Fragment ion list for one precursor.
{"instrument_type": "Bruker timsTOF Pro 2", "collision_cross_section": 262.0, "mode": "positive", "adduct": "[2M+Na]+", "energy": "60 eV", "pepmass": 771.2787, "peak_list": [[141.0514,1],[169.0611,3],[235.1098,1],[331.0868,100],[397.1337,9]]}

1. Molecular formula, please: C20H20F2N2O3
2. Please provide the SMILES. N1(CC(=O)N(C)C(C)c2ccc(F)c(F)c2)C(=O)C2C3C=CC(C3)C2C1=O
